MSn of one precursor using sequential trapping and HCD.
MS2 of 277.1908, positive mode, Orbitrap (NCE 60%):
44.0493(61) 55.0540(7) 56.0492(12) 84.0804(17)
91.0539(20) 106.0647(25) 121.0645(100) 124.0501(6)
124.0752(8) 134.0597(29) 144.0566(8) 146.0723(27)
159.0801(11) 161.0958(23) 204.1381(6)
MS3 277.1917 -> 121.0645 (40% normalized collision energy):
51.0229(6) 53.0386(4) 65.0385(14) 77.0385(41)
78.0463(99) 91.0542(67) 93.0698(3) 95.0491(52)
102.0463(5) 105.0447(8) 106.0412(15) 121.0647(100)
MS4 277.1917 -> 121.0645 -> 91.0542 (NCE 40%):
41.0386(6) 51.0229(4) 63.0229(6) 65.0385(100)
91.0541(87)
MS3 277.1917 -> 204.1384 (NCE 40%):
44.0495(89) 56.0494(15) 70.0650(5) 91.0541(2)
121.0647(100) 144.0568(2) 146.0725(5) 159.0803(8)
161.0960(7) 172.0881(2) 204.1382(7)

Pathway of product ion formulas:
C16H25N2O2+ -(C8H16N2O)-> C8H9O+ -(CH2O)-> C7H7+
C16H25N2O2+ -(C3H7NO)-> C13H18NO+
What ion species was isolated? [M+H]+
Formula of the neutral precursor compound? C16H24N2O2
What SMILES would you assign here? COc1ccc(C2C(CNC(C)=O)CCCN2C)cc1
